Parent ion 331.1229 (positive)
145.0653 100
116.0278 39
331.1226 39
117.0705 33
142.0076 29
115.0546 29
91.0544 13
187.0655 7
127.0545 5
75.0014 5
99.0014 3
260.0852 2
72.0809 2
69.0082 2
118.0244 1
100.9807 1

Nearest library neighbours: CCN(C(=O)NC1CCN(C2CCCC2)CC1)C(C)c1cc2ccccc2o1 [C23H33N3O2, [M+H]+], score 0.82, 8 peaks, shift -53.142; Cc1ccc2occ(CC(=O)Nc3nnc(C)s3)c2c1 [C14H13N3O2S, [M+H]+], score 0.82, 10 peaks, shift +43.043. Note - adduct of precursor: [M+H]+. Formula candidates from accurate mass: C11H21F3N4S2 (-1.1 ppm), C16H18N4O2S (+1.7 ppm), C14H25Cl2FO3 (-2.6 ppm), C10H23ClN4O4S (+8.4 ppm), C12H20F2O8 (+9.1 ppm); 68 CHNOPSFCl formulas within 10 ppm. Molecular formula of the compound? C16H18N4O2S. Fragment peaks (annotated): 145.0653 C10H9O+; 117.0705 C9H9+; 116.0278 C3H6N3S+. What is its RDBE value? 10. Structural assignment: CCN(C(=O)Nc1nnc(C)s1)C(C)c1cc2ccccc2o1. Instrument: Bruker timsTOF Pro 2. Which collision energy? stepped 20/40/60 eV. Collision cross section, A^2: 179.0.
